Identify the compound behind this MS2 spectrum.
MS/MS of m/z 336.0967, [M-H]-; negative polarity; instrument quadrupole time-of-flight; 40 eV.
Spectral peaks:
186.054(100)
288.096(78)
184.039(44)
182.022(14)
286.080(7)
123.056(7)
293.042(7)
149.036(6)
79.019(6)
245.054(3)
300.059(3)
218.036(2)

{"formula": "C16H14F3N3O2", "smiles": "Cc1n[nH]c(=O)c(C(=O)N2CCCc3c2cc(F)c(F)c3F)c1C"}
